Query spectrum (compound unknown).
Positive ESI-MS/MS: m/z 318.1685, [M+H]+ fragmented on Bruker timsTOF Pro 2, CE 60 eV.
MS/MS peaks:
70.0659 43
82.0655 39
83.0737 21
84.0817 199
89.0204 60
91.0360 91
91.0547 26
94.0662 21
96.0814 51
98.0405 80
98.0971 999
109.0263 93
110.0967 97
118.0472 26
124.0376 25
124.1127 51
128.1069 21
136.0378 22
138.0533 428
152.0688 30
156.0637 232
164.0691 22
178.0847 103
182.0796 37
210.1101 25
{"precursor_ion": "C16H23F3NO2+", "fragments": "178.0847 C8H11F3N+, 156.0637 C5H9F3NO+, 138.0533 C5H7F3N+, 110.0967 C7H12N+, 109.0263 C4H4F3+, 98.0971 C6H12N+, 91.0360 C4H5F2+, 84.0817 C5H10N+", "formula": "C16H22F3NO2", "groups": "alcohol; tertiary amine; benzene ring; piperidine; trifluoromethyl", "smiles": "c1(C)ccc(OC2CCN(CC(O)CC(F)(F)F)CC2)cc1"}
